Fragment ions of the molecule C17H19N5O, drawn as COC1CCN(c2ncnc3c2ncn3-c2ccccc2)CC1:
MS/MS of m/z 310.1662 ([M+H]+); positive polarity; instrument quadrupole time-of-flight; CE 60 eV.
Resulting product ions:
116.0501 31
141.0454 46
168.0564 79
170.0718 17
195.0675 85 C11H7N4+
197.0830 42 C11H9N4+
224.0939 100 C12H10N5+
250.1095 30 C14H12N5+
